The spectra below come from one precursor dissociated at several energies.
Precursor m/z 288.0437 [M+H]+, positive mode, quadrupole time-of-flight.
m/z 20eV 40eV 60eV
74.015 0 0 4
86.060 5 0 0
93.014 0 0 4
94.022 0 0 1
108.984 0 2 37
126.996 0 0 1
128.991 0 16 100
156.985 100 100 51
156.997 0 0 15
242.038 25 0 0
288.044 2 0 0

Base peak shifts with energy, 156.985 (C7H3ClFO+) first, then 128.991 (C6H3ClF+) at the top of the ramp.
FRAGMENTS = 242.038 C11H10ClFNO2+; 156.985 C7H3ClFO+; 128.991 C6H3ClF+; 108.984 C6H2Cl+
FORMULA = C12H11ClFNO4
SMILES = O=C(O)C1COCCN1C(=O)c1ccc(Cl)cc1F
